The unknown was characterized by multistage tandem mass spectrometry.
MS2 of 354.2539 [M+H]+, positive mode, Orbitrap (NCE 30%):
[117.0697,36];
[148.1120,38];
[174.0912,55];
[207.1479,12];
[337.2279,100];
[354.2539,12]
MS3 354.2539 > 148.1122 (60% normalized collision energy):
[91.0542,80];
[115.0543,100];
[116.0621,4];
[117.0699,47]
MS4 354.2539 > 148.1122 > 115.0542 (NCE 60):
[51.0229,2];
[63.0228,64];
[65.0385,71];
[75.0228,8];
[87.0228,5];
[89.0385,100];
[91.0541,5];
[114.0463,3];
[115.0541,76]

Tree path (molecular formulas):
C22H32N3O+ -(C12H18N2O)-> C10H14N+ -(CH7N)-> C9H7+
FORMULA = C22H31N3O
SMILES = CN(C(=O)NCC1(N)C2CC3CC(C2)CC1C3)C1Cc2ccccc2C1
